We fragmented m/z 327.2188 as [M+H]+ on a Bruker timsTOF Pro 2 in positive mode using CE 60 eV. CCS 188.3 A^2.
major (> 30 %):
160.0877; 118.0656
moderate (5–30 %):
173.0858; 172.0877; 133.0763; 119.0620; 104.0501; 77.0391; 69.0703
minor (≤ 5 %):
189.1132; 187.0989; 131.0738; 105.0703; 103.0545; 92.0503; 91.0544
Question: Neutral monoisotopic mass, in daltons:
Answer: 326.2107
Question: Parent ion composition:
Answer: C19H27N4O+
Question: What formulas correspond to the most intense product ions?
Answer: 189.1132 C10H13N4+; 172.0877 C10H10N3+; 160.0877 C9H10N3+; 77.0391 C6H5+; 69.0703 C5H9+
Question: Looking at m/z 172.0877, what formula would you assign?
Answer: C10H10N3+
Question: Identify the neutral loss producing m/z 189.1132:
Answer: C9H14O
Question: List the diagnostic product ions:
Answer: 77.0391 = phenyl
Question: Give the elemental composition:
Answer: C19H26N4O
Question: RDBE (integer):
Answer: 9
Question: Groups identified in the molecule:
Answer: amide, benzene ring, long alkyl chain
Question: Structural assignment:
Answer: Cn1c(CNC(=O)C2CCCCCCC2)nnc1-c1ccccc1
